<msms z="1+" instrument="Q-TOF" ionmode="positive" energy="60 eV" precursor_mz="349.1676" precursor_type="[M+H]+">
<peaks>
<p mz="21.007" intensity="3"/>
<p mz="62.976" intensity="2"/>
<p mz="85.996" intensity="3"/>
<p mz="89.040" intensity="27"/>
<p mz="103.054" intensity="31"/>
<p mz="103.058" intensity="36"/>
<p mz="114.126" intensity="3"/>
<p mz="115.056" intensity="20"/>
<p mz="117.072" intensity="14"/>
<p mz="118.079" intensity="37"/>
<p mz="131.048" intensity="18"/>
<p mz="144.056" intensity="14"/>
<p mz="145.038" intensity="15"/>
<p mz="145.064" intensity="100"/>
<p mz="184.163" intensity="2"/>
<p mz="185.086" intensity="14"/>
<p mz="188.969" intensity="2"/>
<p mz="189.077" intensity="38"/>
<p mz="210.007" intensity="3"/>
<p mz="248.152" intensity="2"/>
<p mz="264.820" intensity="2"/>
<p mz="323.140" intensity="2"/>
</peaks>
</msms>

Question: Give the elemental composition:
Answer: C20H20N4O2
Question: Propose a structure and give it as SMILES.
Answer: COc1ccc(C(NC(=O)c2cccc(-n3cncn3)c2)C2CC2)cc1
Question: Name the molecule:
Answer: N-[cyclopropyl(4-methoxyphenyl)methyl]-3-(1H-1,2,4-triazol-1-yl)benzamide
